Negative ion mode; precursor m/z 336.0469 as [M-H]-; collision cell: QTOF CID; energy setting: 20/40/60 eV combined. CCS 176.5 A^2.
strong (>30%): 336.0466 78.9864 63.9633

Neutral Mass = 337.0539
Formula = C16H16ClNO3S
Smiles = Cc1cc(C(=O)Nc2ccccc2CS(C)(=O)=O)ccc1Cl
Name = 4-chloro-N-[2-(methanesulfonylmethyl)phenyl]-3-methylbenzamide
